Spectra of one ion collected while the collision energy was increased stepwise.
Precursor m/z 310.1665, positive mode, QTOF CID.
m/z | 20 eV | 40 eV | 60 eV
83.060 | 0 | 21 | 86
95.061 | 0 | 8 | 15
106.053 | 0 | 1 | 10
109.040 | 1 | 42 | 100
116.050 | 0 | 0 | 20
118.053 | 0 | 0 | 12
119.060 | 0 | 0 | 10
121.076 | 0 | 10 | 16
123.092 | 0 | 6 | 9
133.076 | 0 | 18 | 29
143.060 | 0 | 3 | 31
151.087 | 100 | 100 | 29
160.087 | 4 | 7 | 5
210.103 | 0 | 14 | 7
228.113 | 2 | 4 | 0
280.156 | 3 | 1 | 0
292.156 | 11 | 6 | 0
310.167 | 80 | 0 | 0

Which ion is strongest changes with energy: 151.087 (C8H11N2O+) at the low end, 109.040 (C5H5N2O+) at the high end.
adduct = [M+H]+
formula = C17H19N5O
smiles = O1CCC(Nc2ncnc3c(C)cccc23)C1c1nccn1C
